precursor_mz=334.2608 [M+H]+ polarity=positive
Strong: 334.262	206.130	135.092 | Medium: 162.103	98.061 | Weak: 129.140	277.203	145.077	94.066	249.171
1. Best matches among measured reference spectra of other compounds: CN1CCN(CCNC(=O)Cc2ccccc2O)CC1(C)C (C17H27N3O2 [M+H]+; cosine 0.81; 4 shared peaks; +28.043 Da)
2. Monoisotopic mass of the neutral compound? 333.2529
3. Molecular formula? C18H31N5O
4. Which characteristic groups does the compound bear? amide; tertiary amine; piperazine; pyrazole
5. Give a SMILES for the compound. CN1CCN(CCNC(=O)C2CCc3cnn(C)c3C2)CC1(C)C
6. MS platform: Bruker timsTOF Pro 2
7. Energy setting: 20/40/60 eV combined
8. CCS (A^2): 177.5
